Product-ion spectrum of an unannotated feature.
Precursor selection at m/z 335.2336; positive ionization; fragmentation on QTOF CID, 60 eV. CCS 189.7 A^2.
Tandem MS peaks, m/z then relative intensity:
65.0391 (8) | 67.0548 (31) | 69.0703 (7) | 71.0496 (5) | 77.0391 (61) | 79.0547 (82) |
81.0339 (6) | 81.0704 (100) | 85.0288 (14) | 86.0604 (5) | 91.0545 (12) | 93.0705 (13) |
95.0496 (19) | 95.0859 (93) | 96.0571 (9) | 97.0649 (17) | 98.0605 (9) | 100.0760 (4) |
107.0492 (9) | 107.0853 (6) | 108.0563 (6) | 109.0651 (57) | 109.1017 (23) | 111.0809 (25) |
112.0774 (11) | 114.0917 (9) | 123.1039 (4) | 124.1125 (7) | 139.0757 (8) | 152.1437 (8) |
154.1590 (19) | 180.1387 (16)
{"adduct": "[M+H]+", "neutral_mass": "334.2256", "precursor_ion": "C19H31N2O3+", "fragments": "109.0651 C7H9O+, 95.0859 C7H11+, 81.0704 C6H9+, 79.0547 C6H7+, 77.0391 C6H5+", "formula": "C19H30N2O3", "smiles": "COCC(NC(=O)N1CCC(C2CCCC2)CC1)c1ccc(C)o1"}
